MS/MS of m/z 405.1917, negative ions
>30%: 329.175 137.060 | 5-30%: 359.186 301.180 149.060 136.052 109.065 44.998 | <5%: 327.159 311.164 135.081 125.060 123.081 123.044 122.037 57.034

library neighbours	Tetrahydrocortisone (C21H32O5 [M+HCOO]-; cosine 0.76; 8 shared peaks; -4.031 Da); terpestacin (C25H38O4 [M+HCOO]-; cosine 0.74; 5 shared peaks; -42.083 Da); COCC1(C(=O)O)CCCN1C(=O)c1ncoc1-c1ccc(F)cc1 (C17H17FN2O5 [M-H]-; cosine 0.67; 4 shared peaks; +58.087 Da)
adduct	[M+HCOO]-
formula	C21H28O5
fragments	329.175 C20H25O4-; 301.180 C19H25O3-; 137.060 C8H9O2-; 136.052 C8H8O2-; 109.065 C7H9O-
np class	Terpenoids / Steroids / Pregnane steroids
smiles	C1(=O)C=C2CCC3C(C(=O)CC4(C)C3CCC4(O)C(=O)CO)C2(C)CC1
name	cortisone
main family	Hominidae
instrument	Orbitrap ID-X
collision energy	NCE 15/20/60 merged
